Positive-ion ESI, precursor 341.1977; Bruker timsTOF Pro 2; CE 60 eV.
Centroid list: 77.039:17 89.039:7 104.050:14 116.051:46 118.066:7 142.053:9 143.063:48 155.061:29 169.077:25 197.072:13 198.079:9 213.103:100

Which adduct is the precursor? [M+H]+
Ion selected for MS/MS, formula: C19H25N4O2+
Loss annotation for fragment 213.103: C6H12N2O
Hallmark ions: 77.039 = phenyl
What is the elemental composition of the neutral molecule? C19H24N4O2
Ring/double-bond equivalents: 10
Which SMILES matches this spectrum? c1cccc(-n2nc(C(=O)N3CC(C)C(C(N)=O)C3)cc2C(C)C)c1
